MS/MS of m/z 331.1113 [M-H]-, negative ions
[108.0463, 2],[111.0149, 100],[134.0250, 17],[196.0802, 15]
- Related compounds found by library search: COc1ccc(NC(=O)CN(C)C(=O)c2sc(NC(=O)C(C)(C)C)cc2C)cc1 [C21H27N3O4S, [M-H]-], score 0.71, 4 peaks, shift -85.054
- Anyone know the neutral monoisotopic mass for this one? 332.1195
- Candidate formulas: C9H24N4O5S2 (-0.7 ppm), C17H20N2O3S (-2.7 ppm), C15H14F2N6O (-3.4 ppm); 73 CHNOPSFCl formulas within 10 ppm
- Deduce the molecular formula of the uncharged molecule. C17H20N2O3S
- PRECURSOR_FORMULA: C17H19N2O3S-
- For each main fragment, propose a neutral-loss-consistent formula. 196.0802 C10H14NOS-; 134.0250 C7H4NO2-; 111.0149 C5H5NS-
- Compound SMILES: Cc1cc(NC(=O)C(C)(C)C)sc1C(=O)Nc1ccccc1O
- What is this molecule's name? 5-(2,2-dimethylpropanamido)-N-(2-hydroxyphenyl)-3-methylthiophene-2-carboxamide
- Instrument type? Bruker timsTOF Pro 2
- Collision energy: 60 eV
- CCS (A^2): 186.2
